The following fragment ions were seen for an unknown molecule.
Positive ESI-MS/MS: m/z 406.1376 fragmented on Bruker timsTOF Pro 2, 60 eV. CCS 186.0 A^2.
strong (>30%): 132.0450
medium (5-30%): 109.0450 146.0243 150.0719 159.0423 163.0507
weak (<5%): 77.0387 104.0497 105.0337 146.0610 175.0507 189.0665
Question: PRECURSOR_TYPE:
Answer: [M+H]+
Question: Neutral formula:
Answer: C20H18F3N3O3
Question: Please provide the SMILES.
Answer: CN(Cc1ccccc1C(F)(F)F)C(=O)CCn1c(=O)[nH]c(=O)c2ccccc21
Question: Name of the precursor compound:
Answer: 3-(2,4-dioxo-1,2,3,4-tetrahydroquinazolin-1-yl)-N-methyl-N-{[2-(trifluoromethyl)phenyl]methyl}propanamide
